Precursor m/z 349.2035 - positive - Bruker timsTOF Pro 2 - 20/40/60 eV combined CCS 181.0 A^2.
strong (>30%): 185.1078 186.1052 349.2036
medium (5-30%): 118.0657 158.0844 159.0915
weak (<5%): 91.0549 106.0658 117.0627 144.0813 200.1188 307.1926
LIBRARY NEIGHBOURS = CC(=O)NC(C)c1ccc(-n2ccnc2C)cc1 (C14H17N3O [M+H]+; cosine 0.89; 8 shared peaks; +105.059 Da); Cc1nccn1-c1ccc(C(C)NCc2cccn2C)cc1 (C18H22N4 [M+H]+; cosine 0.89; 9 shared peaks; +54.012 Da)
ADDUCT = [M+H]+
CANDIDATE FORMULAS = C21H24N4O (+3.5 ppm), C17H30ClFN2O2 (-5.1 ppm), C18H28N4OS (-6.2 ppm); 32 CHNOPSFCl formulas within 10 ppm
FORMULA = C21H24N4O
SMILES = CC(=O)Nc1ccc(CNC(C)c2ccc(-n3ccnc3C)cc2)cc1
